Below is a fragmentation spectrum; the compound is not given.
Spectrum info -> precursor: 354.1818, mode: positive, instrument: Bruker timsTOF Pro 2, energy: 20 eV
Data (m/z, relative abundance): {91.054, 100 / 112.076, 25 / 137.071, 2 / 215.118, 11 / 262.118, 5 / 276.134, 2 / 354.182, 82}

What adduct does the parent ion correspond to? [M+H]+
Q: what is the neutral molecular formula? C20H23N3O3
Which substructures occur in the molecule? amide, lactam, benzene ring, pyridine
SMILES: CN1C(=O)CCCC1C(=O)NCc1ccnc(OCc2ccccc2)c1
